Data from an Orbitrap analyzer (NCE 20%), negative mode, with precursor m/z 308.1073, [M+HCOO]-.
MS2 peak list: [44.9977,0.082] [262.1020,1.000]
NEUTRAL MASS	263.1092
PRECURSOR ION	C14H18N3O3S-
FRAGMENTS	262.1020 C13H16N3OS-
NEUTRAL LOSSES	CH2O2 (formic acid from the adduct) to 262.1020
FORMULA	C13H17N3OS
RDBE	7
GROUPS	alcohol, thiophene, pyrimidine
SMILES	OC1(CNc2ncnc3sccc23)CCCCC1
